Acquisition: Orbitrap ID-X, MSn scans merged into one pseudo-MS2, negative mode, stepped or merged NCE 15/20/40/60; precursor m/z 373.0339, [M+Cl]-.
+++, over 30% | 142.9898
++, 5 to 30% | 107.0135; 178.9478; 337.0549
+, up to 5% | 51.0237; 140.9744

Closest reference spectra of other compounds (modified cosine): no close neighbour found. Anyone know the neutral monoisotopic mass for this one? 338.0645. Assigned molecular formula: C13H14ClF3N2O3. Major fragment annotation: 107.0135 C6H3O2-. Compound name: N-(sec-butyl)-N'-[5-chloro-2-(trifluoromethyl)-1,3-benzodioxol-2-yl]urea. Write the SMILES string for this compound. CCC(C)NC(=O)NC1(C(F)(F)F)Oc2ccc(Cl)cc2O1.
